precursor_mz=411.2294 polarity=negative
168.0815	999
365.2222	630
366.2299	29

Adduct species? [M+HCOO]-
What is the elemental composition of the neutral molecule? C23H30N2O2
Formula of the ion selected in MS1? C24H31N2O4-
Notes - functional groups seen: amide, benzene ring, pyridine
Identify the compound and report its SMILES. Cc1nc(-c2ccccc2)ccc1C(=O)NCC1CCCOC1C(C)(C)C
Annotated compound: N-[(2-tert-butyloxan-3-yl)methyl]-2-methyl-6-phenylpyridine-3-carboxamide
Which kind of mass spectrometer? Bruker timsTOF Pro 2
Collision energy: 40 eV
CCS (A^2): 212.4
